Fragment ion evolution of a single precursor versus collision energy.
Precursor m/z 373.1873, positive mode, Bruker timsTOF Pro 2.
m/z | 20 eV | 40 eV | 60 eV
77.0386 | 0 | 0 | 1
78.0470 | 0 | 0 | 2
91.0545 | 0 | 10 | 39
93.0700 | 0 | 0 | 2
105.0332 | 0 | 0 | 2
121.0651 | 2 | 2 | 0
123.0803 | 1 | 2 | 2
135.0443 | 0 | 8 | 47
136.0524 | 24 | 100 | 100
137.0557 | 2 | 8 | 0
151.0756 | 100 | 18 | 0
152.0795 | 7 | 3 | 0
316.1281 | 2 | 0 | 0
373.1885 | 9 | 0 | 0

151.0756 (C9H11O2+) rules the low-energy spectrum, and 136.0524 (C6H6N3O+) rules the high-energy one.
adduct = [M+H]+
fragments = 151.0756 C9H11O2+, 136.0524 C6H6N3O+, 135.0443 C8H7O2+, 91.0545 C7H7+
formula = C19H24N4O4
smiles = CCN1CC(C(=O)Nc2ccnn2Cc2cccc(OC)c2OC)CC1=O
name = N-{1-[(2,3-dimethoxyphenyl)methyl]-1H-pyrazol-5-yl}-1-ethyl-5-oxopyrrolidine-3-carboxamide
